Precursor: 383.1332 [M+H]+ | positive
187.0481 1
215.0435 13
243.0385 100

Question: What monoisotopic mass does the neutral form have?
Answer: 382.1253
Question: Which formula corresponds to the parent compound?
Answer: C17H17F3N4O3
Question: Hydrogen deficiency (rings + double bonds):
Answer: 10
Question: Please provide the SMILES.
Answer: C12CCC(=O)N1CCN(C(=O)c1ccc3c(c1)[nH]c(=O)n3CC(F)(F)F)C2
Question: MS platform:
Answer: Bruker timsTOF Pro 2
Question: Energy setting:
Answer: 40 eV
Question: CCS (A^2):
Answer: 191.1
